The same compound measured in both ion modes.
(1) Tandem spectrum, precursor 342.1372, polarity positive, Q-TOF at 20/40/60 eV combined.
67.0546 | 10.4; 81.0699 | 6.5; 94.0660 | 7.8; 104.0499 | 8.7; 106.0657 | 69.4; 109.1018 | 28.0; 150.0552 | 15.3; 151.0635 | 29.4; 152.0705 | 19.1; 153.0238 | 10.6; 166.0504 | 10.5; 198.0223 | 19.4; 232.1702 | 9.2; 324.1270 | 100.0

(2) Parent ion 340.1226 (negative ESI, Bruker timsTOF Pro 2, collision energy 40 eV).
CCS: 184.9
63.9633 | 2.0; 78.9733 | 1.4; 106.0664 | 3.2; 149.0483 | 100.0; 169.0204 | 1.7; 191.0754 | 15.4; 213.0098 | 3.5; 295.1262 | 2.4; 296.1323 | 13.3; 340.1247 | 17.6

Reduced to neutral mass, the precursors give 341.1299 from 342.1372 as [M+H]+; 341.1299 from 340.1226 as [M-H]-.
Neutral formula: C16H23NO5S. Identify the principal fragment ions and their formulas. from the [M+H]+ precursor, 324.1270 C16H22NO4S+, 198.0223 C8H8NO3S+, 151.0635 C8H9NO2+, 109.1018 C8H13+, 106.0657 C7H8N+. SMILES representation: CC1(C)CCCC(CS(=O)(=O)Nc2ccc(CC(=O)O)cc2)O1. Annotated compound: 2-{4-[(6,6-dimethyloxan-2-yl)methanesulfonamido]phenyl}acetic acid.
